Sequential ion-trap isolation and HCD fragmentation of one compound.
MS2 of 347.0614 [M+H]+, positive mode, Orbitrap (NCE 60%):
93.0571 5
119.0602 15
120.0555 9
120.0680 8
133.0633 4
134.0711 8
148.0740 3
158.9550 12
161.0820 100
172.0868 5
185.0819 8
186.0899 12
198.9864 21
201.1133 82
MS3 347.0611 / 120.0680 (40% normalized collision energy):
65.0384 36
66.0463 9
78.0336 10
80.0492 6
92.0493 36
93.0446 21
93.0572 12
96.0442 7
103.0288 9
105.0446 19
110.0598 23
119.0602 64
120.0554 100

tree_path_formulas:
C14H16BrN6+, minus C7H8BrN4 gives C7H8N2+
Q: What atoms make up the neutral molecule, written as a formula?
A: C14H15BrN6
Q: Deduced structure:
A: n1c(N2CC(Cn3cc(Br)cn3)C2)n(C)c2ncccc12
